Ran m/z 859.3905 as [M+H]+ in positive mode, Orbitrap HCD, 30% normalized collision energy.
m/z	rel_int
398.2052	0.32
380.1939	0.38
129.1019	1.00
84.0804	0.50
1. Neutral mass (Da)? 858.3832
2. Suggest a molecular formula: C33H54N12O15
3. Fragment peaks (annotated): 129.1019 C6H13N2O+; 84.0804 C5H10N+
4. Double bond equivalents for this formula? 13
5. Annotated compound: Nonathymulin
6. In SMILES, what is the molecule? C(=O)(NCC(=O)NCC(=O)NC(CO)C(=O)NC(CC(N)=O)C(=O)O)C(CCC(N)=O)NC(=O)C(CO)NC(=O)C(CCCCN)NC(=O)C(C)NC(=O)C1CCC(=O)N1
